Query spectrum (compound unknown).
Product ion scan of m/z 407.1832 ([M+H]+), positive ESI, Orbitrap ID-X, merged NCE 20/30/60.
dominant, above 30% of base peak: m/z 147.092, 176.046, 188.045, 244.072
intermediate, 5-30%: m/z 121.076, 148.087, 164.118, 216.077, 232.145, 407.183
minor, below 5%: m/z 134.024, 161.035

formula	C21H22N6O3
smiles	O=C(CCCn1ncn2c(cc3occc32)c1=O)N1CCN(c2ccccn2)CC1
name	7-{4-OXO-4-[4-(2-PYRIDYL)PIPERAZINO]BUTYL}FURO[2',3':4,5]PYRROLO[1,2-D][1,2,4]TRIAZIN-8(7H)-ONE
